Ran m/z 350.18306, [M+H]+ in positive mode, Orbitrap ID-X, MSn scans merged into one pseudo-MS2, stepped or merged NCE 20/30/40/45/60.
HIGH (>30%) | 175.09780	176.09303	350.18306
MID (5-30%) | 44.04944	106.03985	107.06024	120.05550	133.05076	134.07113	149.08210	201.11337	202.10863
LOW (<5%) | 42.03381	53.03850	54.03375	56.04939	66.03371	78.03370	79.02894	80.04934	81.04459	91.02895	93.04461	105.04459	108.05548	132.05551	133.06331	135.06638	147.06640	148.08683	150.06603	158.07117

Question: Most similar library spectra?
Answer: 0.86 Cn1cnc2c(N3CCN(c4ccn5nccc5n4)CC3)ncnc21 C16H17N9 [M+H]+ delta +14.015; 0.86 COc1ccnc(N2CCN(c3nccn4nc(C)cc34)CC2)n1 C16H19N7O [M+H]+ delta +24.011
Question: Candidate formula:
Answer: C17H19N9
Question: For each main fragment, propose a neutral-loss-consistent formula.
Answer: 201.11337 C11H13N4+, 176.09303 C8H10N5+, 175.09780 C9H11N4+
Question: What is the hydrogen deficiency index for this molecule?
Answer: 13
Question: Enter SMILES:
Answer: Cc1cc2c(N3CCN(c4ncnc5c4ncn5C)CC3)nccn2n1
